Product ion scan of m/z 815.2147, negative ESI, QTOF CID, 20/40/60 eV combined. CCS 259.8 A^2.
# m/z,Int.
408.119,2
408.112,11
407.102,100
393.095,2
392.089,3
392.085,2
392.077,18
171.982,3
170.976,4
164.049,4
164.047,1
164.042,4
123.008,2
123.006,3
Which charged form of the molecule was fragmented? [2M-H]-
Molecule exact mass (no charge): 408.1104
Which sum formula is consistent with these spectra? C17H20N4O6S
Assign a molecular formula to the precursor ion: C34H39N8O12S2-
What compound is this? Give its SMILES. COc1ccc(S(=O)(=O)N2CCN(C(=O)c3ccc(=O)[nH]n3)CC2)cc1OC
